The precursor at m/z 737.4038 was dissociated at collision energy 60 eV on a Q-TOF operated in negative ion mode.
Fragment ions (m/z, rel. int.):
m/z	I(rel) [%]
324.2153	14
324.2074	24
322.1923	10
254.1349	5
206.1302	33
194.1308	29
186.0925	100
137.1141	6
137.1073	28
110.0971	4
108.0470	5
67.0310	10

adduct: [2M-H]-
formula: C21H27N3O3
smiles: C(C)C(CC)n1nccc1C(=O)N1CCC(C(=O)O)(c2ccccc2)CC1
